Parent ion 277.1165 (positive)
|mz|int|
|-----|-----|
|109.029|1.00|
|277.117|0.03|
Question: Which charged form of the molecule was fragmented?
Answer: [M+H]+
Question: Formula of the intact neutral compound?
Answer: C12H15F3N2O2
Question: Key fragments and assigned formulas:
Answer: 109.029 C6H5O2+
Question: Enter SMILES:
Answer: Cc1occc1C(=O)N1CCN(CC(F)(F)F)CC1
Question: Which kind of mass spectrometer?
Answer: Bruker timsTOF Pro 2
Question: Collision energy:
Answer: stepped 20/40/60 eV
Question: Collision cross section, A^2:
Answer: 157.4
